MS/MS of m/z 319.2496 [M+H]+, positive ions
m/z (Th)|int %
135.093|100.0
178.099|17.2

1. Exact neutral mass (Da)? 318.2420
2. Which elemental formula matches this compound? C18H30N4O
3. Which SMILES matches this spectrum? CC(C)C1CN(C(=O)NCc2cn3c(n2)CCCC3)C1C(C)C
4. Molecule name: N-({5H,6H,7H,8H-imidazo[1,2-a]pyridin-2-yl}methyl)-2,3-bis(propan-2-yl)azetidine-1-carboxamide
5. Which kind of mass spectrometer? Bruker timsTOF Pro 2
6. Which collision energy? 40 eV
7. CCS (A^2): 186.1
